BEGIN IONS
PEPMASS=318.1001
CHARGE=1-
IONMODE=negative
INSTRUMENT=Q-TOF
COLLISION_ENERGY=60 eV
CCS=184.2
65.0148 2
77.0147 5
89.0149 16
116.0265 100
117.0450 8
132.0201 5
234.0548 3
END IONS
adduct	[M-H]-
formula	C17H13N5O2
fragments	132.0201 C6H2N3O-; 117.0450 C7H5N2-; 116.0265 C6H2N3-; 89.0149 C5HN2-
groups	amide, nitrile, benzene ring
smiles	N#Cc1c[nH]c(-c2nc(-c3ccc(C(=O)NC4CC4)cc3)no2)c1
